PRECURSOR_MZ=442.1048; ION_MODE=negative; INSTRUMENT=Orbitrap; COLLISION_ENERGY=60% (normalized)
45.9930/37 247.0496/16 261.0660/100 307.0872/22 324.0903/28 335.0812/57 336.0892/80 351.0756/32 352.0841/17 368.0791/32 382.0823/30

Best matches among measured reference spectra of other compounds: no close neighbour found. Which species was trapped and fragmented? [M-H]-. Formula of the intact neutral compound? C24H17N3O6. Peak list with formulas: 335.0812 C22H11N2O2-, 261.0660 C16H9N2O2-, 45.9930 NO2-. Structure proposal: COc1ccc2nc(C=Cc3cccc([N+](=O)[O-])c3)n(-c3ccc(C(=O)O)cc3)c(=O)c2c1. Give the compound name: QNZ46.
